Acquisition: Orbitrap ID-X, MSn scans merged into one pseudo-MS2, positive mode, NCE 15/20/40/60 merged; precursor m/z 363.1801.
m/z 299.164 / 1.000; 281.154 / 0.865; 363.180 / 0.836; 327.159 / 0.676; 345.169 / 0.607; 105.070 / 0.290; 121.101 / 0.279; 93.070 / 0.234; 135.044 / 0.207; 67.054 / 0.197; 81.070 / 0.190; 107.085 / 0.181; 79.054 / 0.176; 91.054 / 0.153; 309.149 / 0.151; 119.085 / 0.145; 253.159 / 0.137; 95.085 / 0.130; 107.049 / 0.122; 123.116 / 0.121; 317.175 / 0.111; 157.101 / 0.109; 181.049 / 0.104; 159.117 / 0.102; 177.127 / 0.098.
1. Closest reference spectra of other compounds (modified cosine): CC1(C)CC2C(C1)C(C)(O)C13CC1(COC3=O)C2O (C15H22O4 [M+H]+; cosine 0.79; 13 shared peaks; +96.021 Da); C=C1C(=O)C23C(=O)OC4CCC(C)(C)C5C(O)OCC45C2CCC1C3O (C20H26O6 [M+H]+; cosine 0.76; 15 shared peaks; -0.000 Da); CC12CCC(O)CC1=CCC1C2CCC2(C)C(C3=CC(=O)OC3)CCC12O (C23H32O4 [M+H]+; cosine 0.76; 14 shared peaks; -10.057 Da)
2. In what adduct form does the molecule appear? [M+H]+
3. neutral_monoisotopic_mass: 362.1729
4. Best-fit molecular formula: C20H26O6
5. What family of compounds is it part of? Prenol lipids
6. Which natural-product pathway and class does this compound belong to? Terpenoids > Diterpenoids > Secokaurane diterpenoids
7. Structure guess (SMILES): C=C1C(=O)C23CC1CC(O)C2C12COC(O)C1C(C)(C)CCC2OC3=O
8. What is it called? Nodosin
9. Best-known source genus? Isodon
